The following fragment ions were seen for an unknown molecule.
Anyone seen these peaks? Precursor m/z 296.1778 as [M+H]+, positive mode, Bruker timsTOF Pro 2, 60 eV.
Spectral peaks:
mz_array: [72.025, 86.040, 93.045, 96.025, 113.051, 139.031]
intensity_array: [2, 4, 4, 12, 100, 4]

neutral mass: 295.1696
precursor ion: C15H23FN3O2+
formula: C15H22FN3O2
rdbe: 6
groups: urea, pyridine, aryl fluoride
smiles: CC(C)(C)C1OCCC1CNC(=O)Nc1ccncc1F
